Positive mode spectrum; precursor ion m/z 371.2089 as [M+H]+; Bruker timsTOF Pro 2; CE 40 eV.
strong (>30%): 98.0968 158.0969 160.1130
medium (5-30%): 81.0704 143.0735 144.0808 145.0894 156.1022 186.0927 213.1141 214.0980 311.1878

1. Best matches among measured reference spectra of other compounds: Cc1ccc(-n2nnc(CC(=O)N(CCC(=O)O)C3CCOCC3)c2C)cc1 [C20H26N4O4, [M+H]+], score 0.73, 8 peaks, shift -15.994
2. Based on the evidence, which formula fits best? C20H26N4O3
3. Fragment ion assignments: 311.1878 C18H23N4O+; 214.0980 C12H12N3O+; 156.1022 C8H14NO2+; 98.0968 C6H12N+; 81.0704 C6H9+
4. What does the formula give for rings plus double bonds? 10
5. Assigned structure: n1nn(-c2ccc(C)cc2)c(C)c1CC(=O)NC1(C(=O)OC)CCCCC1
6. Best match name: methyl 1-{2-[5-methyl-1-(4-methylphenyl)-1H-1,2,3-triazol-4-yl]acetamido}cyclohexane-1-carboxylate
